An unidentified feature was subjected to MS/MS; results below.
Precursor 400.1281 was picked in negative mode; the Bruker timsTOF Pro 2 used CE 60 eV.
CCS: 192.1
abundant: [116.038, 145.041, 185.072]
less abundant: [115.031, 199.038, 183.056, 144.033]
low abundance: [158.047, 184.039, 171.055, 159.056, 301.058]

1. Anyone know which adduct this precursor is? [M-H]-
2. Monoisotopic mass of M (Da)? 401.1351
3. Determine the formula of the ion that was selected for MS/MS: C21H17F3N3O2-
4. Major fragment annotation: 199.038 C10H6F3O-, 145.041 C8H5N2O-, 144.033 C8H4N2O-, 116.038 C7H4N2-, 115.031 C7H3N2-
5. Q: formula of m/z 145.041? C8H5N2O-
6. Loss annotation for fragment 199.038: C11H11N3O
7. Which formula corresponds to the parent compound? C21H18F3N3O2
8. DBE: 13
9. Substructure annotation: amide; benzene ring; trifluoromethyl
10. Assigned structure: CC(c1cccc(C(F)(F)F)c1)N(C(=O)c1n[nH]c2ccccc2c1=O)C1CC1
